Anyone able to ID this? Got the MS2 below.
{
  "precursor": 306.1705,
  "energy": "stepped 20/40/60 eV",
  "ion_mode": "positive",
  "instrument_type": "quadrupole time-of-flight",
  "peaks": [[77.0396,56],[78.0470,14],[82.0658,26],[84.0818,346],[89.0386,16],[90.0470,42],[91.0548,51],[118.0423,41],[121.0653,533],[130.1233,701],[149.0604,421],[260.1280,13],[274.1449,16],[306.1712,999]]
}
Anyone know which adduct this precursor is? [M+H]+
Which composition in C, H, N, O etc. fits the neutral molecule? C17H23NO4
Tentative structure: CCOCC1CCN(C(=O)Cc2ccc(C(=O)OC)cc2)C1
What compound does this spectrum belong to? methyl 4-{2-[3-(ethoxymethyl)pyrrolidin-1-yl]-2-oxoethyl}benzoate
